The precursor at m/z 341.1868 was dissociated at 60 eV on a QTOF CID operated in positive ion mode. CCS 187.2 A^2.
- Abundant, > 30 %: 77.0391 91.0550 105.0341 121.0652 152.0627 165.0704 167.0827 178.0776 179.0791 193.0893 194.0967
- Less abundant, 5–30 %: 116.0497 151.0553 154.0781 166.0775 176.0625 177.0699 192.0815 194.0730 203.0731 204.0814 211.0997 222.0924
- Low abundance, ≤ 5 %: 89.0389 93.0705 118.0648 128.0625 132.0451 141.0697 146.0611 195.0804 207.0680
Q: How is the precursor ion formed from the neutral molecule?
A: [M+H]+
Q: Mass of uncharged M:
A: 340.1787
Q: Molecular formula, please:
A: C20H24N2O3
Q: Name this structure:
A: 2-methoxy-N-{3-[(morpholin-4-yl)methyl]phenyl}-2-phenylacetamide
Q: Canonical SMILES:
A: COC(C(=O)Nc1cccc(CN2CCOCC2)c1)c1ccccc1
